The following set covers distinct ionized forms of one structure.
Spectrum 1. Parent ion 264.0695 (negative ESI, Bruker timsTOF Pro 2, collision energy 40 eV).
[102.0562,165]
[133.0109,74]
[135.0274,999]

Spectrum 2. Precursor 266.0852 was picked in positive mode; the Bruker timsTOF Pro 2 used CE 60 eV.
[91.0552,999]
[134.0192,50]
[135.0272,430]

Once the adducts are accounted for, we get 265.0768 from 264.0695 as [M-H]-; 265.0779 from 266.0852 as [M+H]+.
- Based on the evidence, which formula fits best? C13H15NO3S
- Which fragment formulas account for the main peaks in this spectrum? from the [M+H]+ precursor, 135.0272 C8H7S+; 134.0192 C8H6S+; 91.0552 C7H7+
- Tentative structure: CN(CCC(=O)O)C(=O)C1CSc2ccccc21
